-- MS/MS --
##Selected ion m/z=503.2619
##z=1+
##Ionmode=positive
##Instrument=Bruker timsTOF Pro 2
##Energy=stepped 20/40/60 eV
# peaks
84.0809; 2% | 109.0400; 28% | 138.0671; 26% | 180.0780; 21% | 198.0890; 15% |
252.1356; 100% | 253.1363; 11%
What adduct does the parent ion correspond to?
[2M+H]+
Formula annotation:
C12H17N3O3
Any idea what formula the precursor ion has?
C24H35N6O6+
Main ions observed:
252.1356 C12H18N3O3+; 198.0890 C8H12N3O3+; 180.0780 C8H10N3O2+; 138.0671 C6H8N3O+; 109.0400 C5H5N2O+
Identify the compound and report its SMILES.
Cc1cc(C(=O)N(CCC(=O)O)CC2CC2)n[nH]1
